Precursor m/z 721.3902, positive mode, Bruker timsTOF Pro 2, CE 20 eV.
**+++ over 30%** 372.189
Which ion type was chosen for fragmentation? [2M+Na]+. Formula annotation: C18H27N3O4.
